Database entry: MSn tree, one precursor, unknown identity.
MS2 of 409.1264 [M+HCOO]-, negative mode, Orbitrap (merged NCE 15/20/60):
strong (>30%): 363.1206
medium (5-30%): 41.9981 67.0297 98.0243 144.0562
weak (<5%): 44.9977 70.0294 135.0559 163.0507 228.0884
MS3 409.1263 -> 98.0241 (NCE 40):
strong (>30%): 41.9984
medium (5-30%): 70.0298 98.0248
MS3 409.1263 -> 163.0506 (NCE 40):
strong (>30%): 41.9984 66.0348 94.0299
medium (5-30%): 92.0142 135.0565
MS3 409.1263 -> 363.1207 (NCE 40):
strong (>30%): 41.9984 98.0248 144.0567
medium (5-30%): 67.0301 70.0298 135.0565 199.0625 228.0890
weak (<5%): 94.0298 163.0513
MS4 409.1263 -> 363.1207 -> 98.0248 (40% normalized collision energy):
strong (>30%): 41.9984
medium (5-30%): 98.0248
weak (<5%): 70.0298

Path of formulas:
C19H17N6O5- -(C11H10N4O3)-> C8H7N2O2-
C19H17N6O5- -(CH2O2)-> C18H15N6O3-
Molecular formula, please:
C18H16N6O3
Structure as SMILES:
O=C(CCc1nc(-c2ccco2)no1)NCc1ccnc(-n2ccnc2)c1
